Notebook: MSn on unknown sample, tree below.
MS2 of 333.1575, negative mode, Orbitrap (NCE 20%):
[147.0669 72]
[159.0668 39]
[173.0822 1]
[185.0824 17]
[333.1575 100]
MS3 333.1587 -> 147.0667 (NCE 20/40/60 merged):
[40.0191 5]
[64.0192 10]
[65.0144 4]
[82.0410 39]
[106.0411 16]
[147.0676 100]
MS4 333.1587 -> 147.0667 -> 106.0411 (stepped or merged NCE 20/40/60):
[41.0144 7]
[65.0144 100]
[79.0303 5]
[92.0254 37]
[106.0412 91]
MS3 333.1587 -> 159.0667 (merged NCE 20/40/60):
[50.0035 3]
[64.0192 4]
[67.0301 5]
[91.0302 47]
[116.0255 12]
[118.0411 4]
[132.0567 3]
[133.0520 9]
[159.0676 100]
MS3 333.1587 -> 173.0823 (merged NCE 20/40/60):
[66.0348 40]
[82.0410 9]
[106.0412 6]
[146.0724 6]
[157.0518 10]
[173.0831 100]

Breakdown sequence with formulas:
C17H17N8- -(C10H10N4)-> C7H7N4- -(C2H3N)-> C5H4N3-
C17H17N8- -(C9H10N4)-> C8H7N4-
C17H17N8- -(C8H8N4)-> C9H9N4-
{"adduct": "[M-H]-", "formula": "C17H18N8", "smiles": "c1c[nH]c2c(N3CCN(c4cc(C)nc5ccnn45)CC3)ncnc12", "name": "1-{5-methylpyrazolo[1,5-a]pyrimidin-7-yl}-4-{5H-pyrrolo[3,2-d]pyrimidin-4-yl}piperazine"}
